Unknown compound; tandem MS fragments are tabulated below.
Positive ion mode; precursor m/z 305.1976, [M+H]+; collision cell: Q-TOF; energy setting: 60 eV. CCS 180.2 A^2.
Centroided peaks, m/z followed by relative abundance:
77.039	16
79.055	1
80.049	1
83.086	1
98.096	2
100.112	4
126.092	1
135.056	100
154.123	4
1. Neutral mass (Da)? 304.1899
2. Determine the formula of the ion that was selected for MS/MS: C16H25N4O2+
3. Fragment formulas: 154.123 C9H16NO+; 135.056 C7H7N2O+; 100.112 C6H14N+
4. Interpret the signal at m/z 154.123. C9H16NO+
5. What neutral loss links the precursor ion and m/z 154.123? C7H9N3O
6. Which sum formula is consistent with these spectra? C16H24N4O2
7. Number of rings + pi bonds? 7
8. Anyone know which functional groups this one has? amide; piperidine; pyrazole
9. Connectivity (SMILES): CC1CCCCN1C(=O)CCNC(=O)c1cc(C2CC2)[nH]n1
